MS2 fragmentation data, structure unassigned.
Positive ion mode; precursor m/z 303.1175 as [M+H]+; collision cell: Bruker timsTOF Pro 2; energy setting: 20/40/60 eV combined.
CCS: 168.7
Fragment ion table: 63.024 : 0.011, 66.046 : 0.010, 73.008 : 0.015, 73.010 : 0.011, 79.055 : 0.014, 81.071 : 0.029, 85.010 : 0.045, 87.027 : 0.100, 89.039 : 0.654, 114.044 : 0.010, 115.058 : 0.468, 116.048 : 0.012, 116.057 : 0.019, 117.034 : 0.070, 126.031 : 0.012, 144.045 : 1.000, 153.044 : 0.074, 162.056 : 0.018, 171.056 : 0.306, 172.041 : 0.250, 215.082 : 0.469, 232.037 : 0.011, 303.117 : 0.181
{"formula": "C16H18N2O2S", "smiles": "CCCC1SCCN1C(=O)c1cc2ccccc2c(=O)[nH]1"}
